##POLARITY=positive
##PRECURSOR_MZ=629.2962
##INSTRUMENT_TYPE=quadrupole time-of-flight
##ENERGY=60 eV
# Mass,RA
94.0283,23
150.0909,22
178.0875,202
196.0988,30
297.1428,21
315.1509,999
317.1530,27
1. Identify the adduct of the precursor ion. [2M+H]+
2. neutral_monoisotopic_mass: 314.1442
3. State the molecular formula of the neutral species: C15H20F2N2O3
4. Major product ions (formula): 315.1509 C15H21F2N2O3+
5. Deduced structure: CC(C)Cc1cc(C(=O)N2CC(F)(F)CC2CO)cc(O)n1
